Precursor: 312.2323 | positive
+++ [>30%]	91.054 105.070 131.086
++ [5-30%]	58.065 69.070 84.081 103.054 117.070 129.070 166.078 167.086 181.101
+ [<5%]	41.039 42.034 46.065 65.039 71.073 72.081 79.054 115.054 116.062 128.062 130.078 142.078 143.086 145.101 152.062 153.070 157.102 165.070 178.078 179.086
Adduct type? [M+H]+
Which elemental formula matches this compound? C21H29NO
Which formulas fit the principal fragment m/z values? 181.101 C14H13+; 131.086 C10H11+; 129.070 C10H9+; 117.070 C9H9+; 105.070 C8H9+; 91.054 C7H7+; 69.070 C5H9+; 58.065 C3H8N+
Predicted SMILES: CN(C)CCCC(C)(O)C(Cc1ccccc1)c1ccccc1
Which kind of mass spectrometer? Orbitrap ID-X
Energy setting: NCE 60
